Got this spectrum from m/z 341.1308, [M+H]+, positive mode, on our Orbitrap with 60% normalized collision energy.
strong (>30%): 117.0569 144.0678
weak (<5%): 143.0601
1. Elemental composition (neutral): C19H20N2O2S
2. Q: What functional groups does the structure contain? sulfonamide, benzene ring, pyridine
3. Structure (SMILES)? Cc1cc(C)c(C)c(S(=O)(=O)Nc2cnc3ccccc3c2)c1C
